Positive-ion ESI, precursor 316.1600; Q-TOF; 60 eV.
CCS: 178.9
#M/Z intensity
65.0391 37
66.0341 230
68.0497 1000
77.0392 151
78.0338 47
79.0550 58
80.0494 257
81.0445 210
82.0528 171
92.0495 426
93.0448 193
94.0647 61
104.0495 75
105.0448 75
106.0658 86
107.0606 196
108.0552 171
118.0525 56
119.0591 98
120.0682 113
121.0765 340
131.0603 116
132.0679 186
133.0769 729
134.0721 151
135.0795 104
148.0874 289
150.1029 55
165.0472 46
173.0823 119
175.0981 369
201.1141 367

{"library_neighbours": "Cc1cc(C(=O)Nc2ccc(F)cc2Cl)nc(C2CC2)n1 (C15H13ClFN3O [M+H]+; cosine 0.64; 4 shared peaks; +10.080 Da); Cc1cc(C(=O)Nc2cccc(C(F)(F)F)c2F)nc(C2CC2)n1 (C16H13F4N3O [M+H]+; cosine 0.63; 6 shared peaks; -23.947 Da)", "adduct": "[M+H]+", "neutral_mass": "315.1518", "formula": "C16H21N5S", "precursor_ion": "C16H22N5S+", "fragments": "148.0874 C8H10N3+; 133.0769 C8H9N2+; 121.0765 C7H9N2+", "smiles": "Cc1cc(Sc2nnc(C(C)C)n2C2CC2)nc(C2CC2)n1"}
